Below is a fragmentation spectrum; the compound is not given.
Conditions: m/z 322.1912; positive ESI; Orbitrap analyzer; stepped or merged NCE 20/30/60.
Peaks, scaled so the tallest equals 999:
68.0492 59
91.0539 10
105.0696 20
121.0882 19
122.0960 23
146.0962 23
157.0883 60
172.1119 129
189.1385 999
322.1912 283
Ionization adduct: [M+H]+
What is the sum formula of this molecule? C20H23N3O
Structure, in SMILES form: Cc1ccc(N(C(=O)Nc2ccccc2C)C2=NCCC2)cc1C
